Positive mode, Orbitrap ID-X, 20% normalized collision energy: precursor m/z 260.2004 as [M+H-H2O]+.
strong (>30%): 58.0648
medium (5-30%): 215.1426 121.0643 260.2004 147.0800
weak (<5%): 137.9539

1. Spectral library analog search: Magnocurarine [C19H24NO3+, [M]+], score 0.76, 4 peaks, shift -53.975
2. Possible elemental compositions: C12H28ClN5 (+1.3 ppm), C17H27NO2 (-1.8 ppm), C10H24FN7O (+3.8 ppm), C10H27N7S (-4.2 ppm)
3. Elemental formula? C17H27NO2
4. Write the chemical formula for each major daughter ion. 215.1426 C15H19O+, 121.0643 C8H9O+, 58.0648 C3H8N+
5. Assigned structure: c1cc(OC)ccc1C(CN(C)C)C1(O)CCCCC1
6. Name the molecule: venlafaxine
